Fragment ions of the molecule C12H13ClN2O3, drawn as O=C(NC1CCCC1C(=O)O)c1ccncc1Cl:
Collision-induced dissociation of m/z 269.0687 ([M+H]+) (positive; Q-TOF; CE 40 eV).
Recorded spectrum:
tall (> 30 %): m/z 114.011,182.996,155.001
medium (5–30 %): m/z 78.034,157.017,139.006,113.003,159.092,130.006
short (≤ 5 %): m/z 139.990,111.995,129.022,269.069,161.109,119.024
